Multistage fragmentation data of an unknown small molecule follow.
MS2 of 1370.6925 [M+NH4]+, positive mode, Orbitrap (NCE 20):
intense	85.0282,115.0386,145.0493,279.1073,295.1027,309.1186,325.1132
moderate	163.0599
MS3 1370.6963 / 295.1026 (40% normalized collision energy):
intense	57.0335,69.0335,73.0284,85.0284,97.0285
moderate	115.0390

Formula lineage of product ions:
C64H108NO30+, minus C53H89NO21 gives C11H19O9+
Molecular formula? C64H104O30. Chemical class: Prenol lipids / Terpene glycosides. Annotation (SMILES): CC1OC(OC2CCC3(C)C(CCC4(C)C3CC=C3C5CC(C)(C)CCC5(C(=O)OC5OC(CO)C(OC6OCC(OC7OCC(O)C(O)C7O)C(O)C6O)C(O)C5O)CCC34C)C2(C)C)C(O)C(O)C1OC1OC(CO)C(O)C(OC2OC(CO)C(O)C(O)C2O)C1O.
